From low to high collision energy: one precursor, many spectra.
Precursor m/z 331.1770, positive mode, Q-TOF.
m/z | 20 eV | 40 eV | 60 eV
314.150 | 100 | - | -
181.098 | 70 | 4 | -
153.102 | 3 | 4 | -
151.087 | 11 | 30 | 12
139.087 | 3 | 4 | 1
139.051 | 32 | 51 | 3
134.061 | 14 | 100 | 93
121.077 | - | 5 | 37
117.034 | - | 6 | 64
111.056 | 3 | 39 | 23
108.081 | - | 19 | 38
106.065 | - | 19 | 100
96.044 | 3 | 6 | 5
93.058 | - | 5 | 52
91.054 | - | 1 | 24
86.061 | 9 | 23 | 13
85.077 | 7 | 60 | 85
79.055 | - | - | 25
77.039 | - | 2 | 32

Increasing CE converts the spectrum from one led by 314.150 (C17H20N3O3+) to one led by 106.065 (C7H8N+).
- What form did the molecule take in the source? [M+H]+
- MS2 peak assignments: 314.150 C17H20N3O3+, 181.098 C9H13N2O2+, 151.087 C8H11N2O+, 139.051 C6H7N2O2+, 134.061 C8H8NO+, 121.077 C7H9N2+, 117.034 C8H5O+, 111.056 C5H7N2O+
- Elemental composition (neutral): C17H22N4O3
- Assigned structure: N(C(=O)CCCc1nc(CCC)no1)c1ccc(C(N)=O)c(C)c1
